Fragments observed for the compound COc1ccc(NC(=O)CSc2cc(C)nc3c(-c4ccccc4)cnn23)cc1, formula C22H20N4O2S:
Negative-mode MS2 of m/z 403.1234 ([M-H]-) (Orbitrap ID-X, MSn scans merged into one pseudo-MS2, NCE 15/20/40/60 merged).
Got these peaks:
**large (above 30% of base peak)** 116.0506 [C8H6N-] 141.0458 208.0877 [C13H10N3-] 240.0596 [C13H10N3S-] 254.0752 [C14H12N3S-] 314.1170 329.1398
**medium (5-30%)** 224.0828
